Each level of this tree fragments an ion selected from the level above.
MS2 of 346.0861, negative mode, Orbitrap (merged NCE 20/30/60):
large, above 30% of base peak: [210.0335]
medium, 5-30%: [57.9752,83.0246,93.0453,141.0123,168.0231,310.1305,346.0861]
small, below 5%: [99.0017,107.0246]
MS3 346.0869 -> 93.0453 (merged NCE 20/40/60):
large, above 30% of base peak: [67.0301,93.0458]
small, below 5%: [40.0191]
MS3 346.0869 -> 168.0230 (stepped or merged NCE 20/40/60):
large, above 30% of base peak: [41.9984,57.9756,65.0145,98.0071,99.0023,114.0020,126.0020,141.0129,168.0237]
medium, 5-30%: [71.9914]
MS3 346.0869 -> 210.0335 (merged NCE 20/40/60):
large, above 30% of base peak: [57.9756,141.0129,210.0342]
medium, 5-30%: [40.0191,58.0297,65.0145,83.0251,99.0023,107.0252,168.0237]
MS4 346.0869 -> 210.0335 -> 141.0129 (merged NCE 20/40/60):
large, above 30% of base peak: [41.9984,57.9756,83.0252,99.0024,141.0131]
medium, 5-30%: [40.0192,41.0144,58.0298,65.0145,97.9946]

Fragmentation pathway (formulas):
C16H16N3O4S- -(C10H10O3)-> C6H6N3OS-
C16H16N3O4S- -(C8H8O2)-> C8H8N3O2S- -(C3H3NO)-> C5H5N2OS-
adduct: [M-H]-
formula: C16H17N3O4S
smiles: COc1ccc2c(c1)OCCN(C(=O)c1csc(NC(C)=O)n1)C2
